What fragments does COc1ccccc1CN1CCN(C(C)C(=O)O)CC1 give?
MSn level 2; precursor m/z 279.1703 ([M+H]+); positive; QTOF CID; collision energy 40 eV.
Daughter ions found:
**30-100%** 91.0548 [C7H7+], 121.0653 [C8H9O+]
**5-30%** 93.0705 [C7H9+]
**0-5%** 84.0687 [C4H8N2+]
Ion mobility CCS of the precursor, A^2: 162.3
